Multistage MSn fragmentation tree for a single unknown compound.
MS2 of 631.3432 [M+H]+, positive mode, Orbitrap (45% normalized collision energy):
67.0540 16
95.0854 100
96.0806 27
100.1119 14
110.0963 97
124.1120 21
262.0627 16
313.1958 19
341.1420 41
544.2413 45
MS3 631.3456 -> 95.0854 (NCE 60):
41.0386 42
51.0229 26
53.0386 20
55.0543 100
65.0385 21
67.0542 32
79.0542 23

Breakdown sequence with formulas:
C32H48FN6O4S+ -(C25H37FN6O4S)-> C7H11+
Question: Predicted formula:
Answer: C32H47FN6O4S
Question: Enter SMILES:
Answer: CCN(C(=O)c1cc(F)ccc1Oc1cncnc1N1CC2(CCN(CC3CCC(NS(=O)(=O)CC)CC3)CC2)C1)C(C)C
